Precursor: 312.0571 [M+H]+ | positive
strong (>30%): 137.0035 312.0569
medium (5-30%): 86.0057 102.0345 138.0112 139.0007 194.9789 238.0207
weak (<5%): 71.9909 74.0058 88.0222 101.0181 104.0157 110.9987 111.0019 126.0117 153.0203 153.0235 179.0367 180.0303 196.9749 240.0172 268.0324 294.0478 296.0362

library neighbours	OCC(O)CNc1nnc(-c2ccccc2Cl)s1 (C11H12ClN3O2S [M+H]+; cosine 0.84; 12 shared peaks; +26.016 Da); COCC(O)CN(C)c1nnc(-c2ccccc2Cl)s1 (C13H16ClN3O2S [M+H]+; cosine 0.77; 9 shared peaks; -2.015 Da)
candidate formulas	C10H17NO6S2 (+0.3 ppm), C13H14ClN3O2S (+1.0 ppm), C9H12F2N3O5P (+5.0 ppm), C8H14FN5O3S2 (-7.7 ppm), C8H16F3NO4S2 (+8.2 ppm); 70 CHNOPSFCl formulas within 10 ppm
formula	C13H14ClN3O2S
fragments	268.0324 C11H11ClN3OS+; 238.0207 C10H9ClN3S+; 194.9789 C8H4ClN2S+
smiles	OCC1CN(c2nnc(-c3ccccc3Cl)s2)CCO1
instrument	Bruker timsTOF Pro 2
collision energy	stepped 20/40/60 eV
ccs	167.4
